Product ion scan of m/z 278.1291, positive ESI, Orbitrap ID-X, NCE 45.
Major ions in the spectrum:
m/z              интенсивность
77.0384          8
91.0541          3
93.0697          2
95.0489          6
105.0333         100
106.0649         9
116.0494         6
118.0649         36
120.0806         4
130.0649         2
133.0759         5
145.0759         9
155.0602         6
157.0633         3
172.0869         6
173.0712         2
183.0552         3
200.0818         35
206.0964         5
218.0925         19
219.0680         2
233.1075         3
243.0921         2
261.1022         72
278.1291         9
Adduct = [M+H]+
Candidate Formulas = C11H20ClF4N (-0.8 ppm), C17H15N3O (+1.1 ppm), C7H13F2N9O (+2.6 ppm), C14H16FN3O2 (-3.0 ppm); 9 CHNOPSFCl formulas within 5 ppm
Formula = C17H15N3O
Fragments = 261.1022 C17H13N2O+, 200.0818 C11H10N3O+, 145.0759 C9H9N2+, 105.0333 C7H5O+, 77.0384 C6H5+
Neutral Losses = H3N (ammonia) to 261.1022, C6H6 (benzene) to 200.0818
Smiles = Cc1ccc(-n2cnc(N)c2C(=O)c2ccccc2)cc1
